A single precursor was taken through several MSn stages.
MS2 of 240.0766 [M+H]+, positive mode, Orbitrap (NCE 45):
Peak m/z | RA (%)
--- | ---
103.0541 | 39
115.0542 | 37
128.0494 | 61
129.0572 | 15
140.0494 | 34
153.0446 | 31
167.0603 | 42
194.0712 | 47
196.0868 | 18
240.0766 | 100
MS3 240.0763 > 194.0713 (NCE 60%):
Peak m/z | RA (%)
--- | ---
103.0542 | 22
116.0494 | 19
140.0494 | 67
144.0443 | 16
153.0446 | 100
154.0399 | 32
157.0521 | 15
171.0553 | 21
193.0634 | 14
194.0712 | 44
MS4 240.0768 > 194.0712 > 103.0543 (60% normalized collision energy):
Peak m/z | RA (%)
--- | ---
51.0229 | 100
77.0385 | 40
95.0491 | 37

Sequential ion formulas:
C13H10N3O2+ -(CH2O2)-> C12H8N3+
1. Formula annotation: C13H9N3O2
2. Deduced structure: O=C(O)c1cc2nccc(-c3ccccc3)n2n1
